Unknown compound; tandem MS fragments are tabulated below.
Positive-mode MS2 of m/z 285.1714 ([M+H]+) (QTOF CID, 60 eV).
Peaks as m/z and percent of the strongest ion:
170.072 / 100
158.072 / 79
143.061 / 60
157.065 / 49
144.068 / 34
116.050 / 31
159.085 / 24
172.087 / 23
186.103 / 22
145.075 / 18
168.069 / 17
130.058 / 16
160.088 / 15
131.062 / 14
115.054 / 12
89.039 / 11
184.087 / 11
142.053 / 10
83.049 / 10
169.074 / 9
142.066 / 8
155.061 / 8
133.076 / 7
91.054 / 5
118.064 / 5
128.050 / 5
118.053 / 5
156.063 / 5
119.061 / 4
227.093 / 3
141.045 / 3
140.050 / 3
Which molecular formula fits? C16H20N4O. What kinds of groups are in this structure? lactam, aniline nitrogen, benzene ring, piperazine, pyrimidine. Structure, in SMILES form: CCCC1C(=O)NCCN1c1ncnc2cccc(C)c12.
